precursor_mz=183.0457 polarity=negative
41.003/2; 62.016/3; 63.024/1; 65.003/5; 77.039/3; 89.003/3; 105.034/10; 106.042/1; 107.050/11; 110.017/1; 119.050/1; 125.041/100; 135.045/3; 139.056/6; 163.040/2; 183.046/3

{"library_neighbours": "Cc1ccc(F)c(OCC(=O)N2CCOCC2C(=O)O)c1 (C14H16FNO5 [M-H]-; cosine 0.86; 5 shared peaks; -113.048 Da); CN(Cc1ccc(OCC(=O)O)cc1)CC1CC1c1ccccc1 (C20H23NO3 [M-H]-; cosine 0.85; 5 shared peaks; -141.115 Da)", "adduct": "[M-H]-", "candidate_formulas": "C5H8N6S (-0.8 ppm), C4H10ClFN4O (+1.4 ppm), C6H14Cl2N2 (-2.3 ppm), C12H8O2 (+3.0 ppm), C9H9FO3 (-3.2 ppm); 6 CHNOPSFCl formulas within 5 ppm", "formula": "C9H9FO3", "fragments": "125.041 C7H6FO-, 107.050 C7H7O-, 105.034 C7H5O-", "smiles": "Cc1ccc(F)c(OCC(=O)O)c1", "instrument": "Orbitrap ID-X, MSn scans merged into one pseudo-MS2", "collision_energy": "merged NCE 15/20/40/60"}
